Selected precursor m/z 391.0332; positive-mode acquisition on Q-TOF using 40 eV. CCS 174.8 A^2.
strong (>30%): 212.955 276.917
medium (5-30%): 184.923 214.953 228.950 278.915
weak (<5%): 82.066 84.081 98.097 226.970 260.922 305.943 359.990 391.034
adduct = [M+H]+
formula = C14H19BrN2O4S
smiles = CNCC1CCCN1S(=O)(=O)c1cc2c(cc1Br)OCCO2
name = ({1-[(7-bromo-2,3-dihydro-1,4-benzodioxin-6-yl)sulfonyl]pyrrolidin-2-yl}methyl)(methyl)amine
